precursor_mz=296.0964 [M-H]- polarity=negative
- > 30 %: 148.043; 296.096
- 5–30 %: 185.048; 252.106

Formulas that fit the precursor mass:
C14H19NO4S (+0.7 ppm), C17H16ClN3 (+1.4 ppm), C11H17F2NO6 (+4.3 ppm); 17 CHNOPSFCl formulas within 5 ppm
Neutral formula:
C14H19NO4S
What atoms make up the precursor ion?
C14H18NO4S-
Peak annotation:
252.106 C13H18NO2S-; 148.043 C5H10NO2S-
Does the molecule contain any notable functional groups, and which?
carboxylic acid; sulfonamide; benzene ring
Molecular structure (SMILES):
C=CCC(C)NS(=O)(=O)c1cc(C(=O)O)cc(C)c1C
Which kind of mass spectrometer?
Orbitrap ID-X
Which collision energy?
NCE 20%
